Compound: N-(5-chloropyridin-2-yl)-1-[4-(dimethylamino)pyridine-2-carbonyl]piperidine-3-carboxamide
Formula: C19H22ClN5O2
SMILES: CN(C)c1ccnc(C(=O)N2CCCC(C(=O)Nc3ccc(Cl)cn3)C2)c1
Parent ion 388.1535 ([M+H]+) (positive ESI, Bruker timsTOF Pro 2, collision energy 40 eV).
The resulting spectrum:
Big peaks (> 30 %):
121.076
Mid-size peaks (5–30 %):
149.071 260.140
Small peaks (≤ 5 %):
148.087 222.079 223.063 232.145 388.153
Collision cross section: 197.9
